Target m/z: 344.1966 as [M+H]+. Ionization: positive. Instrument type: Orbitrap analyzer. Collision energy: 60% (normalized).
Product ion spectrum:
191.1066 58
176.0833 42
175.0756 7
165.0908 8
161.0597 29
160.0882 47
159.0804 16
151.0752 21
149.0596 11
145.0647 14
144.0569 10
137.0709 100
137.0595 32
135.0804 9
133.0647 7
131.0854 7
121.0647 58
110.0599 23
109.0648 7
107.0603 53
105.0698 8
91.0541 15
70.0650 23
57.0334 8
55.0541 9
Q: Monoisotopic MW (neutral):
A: 343.1896
Q: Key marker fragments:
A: 91.0541 = benzyl/tropylium; 70.0650 = pyrrolinium (proline/pyrrolidine immonium)
Q: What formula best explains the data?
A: C19H25N3O3
Q: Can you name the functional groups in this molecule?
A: methoxy, tertiary amine, benzene ring, pyrrolidine, pyrazole
Q: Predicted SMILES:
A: COc1ccc(C2CCCN2Cc2n[nH]c3c2COCC3)c(OC)c1
